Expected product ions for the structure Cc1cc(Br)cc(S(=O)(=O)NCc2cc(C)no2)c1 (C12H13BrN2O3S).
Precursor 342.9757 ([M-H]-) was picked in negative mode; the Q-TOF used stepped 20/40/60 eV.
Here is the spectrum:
• 78.9188=0.306
• 184.9570=0.025
• 184.9613=0.034
• 232.9277=0.254
• 247.9386=0.485
• 301.9483=0.084
• 342.9753=1.000
Ion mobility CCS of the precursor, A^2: 168.9
